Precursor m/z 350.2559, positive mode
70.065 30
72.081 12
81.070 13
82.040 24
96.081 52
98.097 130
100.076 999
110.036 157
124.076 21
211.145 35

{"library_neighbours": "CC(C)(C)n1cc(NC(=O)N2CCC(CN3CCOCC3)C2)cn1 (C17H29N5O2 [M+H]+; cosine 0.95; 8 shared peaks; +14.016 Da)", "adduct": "[M+H]+", "formula": "C18H31N5O2", "diagnostic_ions": "100.076 = methylene-morpholinium", "smiles": "CC(C)(C)n1cc(NC(=O)N2CCCC(CN3CCOCC3)C2)cn1", "instrument": "Bruker timsTOF Pro 2", "collision_energy": "60 eV", "ccs": "189.3"}
